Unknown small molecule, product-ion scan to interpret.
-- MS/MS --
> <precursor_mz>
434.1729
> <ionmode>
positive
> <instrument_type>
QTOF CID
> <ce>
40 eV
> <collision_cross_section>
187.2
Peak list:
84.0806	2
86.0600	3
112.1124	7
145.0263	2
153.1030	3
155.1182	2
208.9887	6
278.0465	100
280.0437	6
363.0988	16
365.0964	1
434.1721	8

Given [M+H]+, one obtains M = 434.1729 - 1.0073 = 433.1656 Da.
Of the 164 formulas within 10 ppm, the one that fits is C19H26F3N3O3S (+2.1 ppm, RDBE 7).
Top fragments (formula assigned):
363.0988 C15H18F3N2O3S+, loss of pyrrolidine (C4H9N)
278.0465 C11H11F3NO2S+, loss of C8H16N2O
208.9887 C7H4F3O2S+, loss of C12H23N3O
112.1124 C7H14N+, loss of C12H13F3N2O3S
Give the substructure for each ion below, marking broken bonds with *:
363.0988 *CC(C)NC(=O)C1CCCN1S(=O)(=O)c1ccccc1C(F)(F)F
278.0465 *C1CCCN1S(=O)(=O)c1ccccc1C(F)(F)F
208.9887 *S(=O)(=O)c1ccccc1C(F)(F)F
112.1124 *C(C)CN1CCCC1
Candidate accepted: CC(CN1CCCC1)NC(=O)C1CCCN1S(=O)(=O)c1ccccc1C(F)(F)F, C19H26F3N3O3S.
